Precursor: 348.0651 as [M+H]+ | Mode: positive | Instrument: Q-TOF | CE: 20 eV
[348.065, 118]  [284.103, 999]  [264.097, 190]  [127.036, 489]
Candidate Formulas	C13H15F2N3O2S2 (+1.3 ppm), C12H17ClF3NO3S (+2.4 ppm), C11H17F3NO4PS (+2.9 ppm), C15H16ClF2NO2S (+5.7 ppm); 105 CHNOPSFCl formulas within 10 ppm
Formula	C13H15F2N3O2S2
Smiles	CC(C)Cc1nnc(NS(=O)(=O)Cc2ccc(F)cc2F)s1
